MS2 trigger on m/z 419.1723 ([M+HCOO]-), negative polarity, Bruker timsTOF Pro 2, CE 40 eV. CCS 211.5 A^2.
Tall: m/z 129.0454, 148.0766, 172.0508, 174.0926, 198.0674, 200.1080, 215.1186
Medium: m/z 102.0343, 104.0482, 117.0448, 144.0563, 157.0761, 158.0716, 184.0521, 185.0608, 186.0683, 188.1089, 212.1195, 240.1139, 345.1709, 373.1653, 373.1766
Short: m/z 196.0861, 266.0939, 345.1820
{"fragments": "215.1186 C13H15N2O-; 198.0674 C11H8N3O-; 172.0508 C9H6N3O-; 148.0766 C9H10NO-; 129.0454 C8H5N2-", "formula": "C22H22N4O2", "rdbe": "14", "groups": "amide; benzene ring; piperidine", "smiles": "C1CC(C(=O)NCc2ccccc2)CCN1C(=O)c1cnc2ccccc2n1"}
